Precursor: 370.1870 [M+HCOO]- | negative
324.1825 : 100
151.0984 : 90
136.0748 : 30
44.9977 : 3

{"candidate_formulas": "C12H28ClN5O3 (+2.2 ppm), C10H27N7O3S (-2.5 ppm), C18H23N5O (-4.5 ppm); 11 CHNOPSFCl formulas within 5 ppm", "formula": "C18H23N5O", "neutral_losses": "CH2O2 (formic acid from the adduct) to 324.1825", "smiles": "C1c2ccccc2C(C)C1NC(=O)Nc1cc(C)nnc1N(C)C", "name": "rac-1-[3-(dimethylamino)-6-methylpyridazin-4-yl]-3-[(1R,2S)-1-methyl-2,3-dihydro-1H-inden-2-yl]urea", "instrument": "Orbitrap ID-X", "collision_energy": "NCE 15/20/60 merged"}
